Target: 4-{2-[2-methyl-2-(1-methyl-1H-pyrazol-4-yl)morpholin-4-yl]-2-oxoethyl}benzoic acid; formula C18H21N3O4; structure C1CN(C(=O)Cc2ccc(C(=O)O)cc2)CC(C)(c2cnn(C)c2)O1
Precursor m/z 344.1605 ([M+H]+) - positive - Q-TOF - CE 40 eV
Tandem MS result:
mass & RelativeIntensity % & label \\
82.065 & 9 & C5H8N+ \\
83.061 & 7 & C4H7N2+ \\
100.076 & 100 & C5H10NO+ \\
107.049 & 6 & C7H7O+ \\
109.040 & 49 & C5H5N2O+ \\
121.076 & 4 & C7H9N2+ \\
135.044 & 43 & C8H7O2+ \\
139.087 & 11 & C7H11N2O+ \\
145.029 & 18 & C9H5O2+ \\
182.129 & 11 & C9H16N3O+ \\
208.108 & 10 & C10H14N3O2+ \\
326.151 & 7 & C18H20N3O3+ \\
CCS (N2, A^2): 170.2
